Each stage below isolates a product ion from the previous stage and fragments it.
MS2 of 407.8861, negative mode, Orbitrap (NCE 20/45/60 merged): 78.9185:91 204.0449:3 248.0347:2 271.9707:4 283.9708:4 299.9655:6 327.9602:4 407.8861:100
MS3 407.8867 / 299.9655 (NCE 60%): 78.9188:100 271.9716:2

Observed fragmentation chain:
C15H8Br2NO3-, minus CHBrO gives C14H7BrNO2-
ADDUCT: [M-H]-
FORMULA: C15H9Br2NO3
SMILES: O=C1Nc2ccc(Br)cc2C1=Cc1cc(O)c(O)c(Br)c1
NAME: LC3-mHTT-IN-AN1
